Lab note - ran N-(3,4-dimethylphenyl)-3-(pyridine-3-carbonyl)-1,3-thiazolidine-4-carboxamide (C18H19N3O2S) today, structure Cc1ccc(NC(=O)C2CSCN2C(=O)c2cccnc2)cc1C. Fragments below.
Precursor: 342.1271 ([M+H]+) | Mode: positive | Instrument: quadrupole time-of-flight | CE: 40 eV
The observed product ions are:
| m/z | rel. int. | ion |
|---|---|---|
| 78.034 | 23 | C5H4N+ |
| 106.029 | 100 | C6H4NO+ |
| 134.097 | 5 | C9H12N+ |
Ion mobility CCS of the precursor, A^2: 184.8
